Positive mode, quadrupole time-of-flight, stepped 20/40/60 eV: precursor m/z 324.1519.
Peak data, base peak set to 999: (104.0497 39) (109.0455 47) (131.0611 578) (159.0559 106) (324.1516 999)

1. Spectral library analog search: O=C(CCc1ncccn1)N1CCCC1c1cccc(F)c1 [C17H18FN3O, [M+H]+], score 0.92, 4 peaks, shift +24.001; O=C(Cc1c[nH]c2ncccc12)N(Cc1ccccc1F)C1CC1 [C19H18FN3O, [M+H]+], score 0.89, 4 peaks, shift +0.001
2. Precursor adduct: [M+H]+
3. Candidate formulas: C18H23ClFNO (-1.8 ppm), C11H17N9O3 (-2.5 ppm), C19H18FN3O (+3.8 ppm), C11H22FN5O3S (+5.8 ppm); 35 CHNOPSFCl formulas within 10 ppm
4. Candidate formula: C19H18FN3O
5. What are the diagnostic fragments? 109.0455 = fluorobenzyl
6. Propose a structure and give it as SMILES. c12ncccc1c(CC(=O)N(Cc1cccc(F)c1)C1CC1)c[nH]2
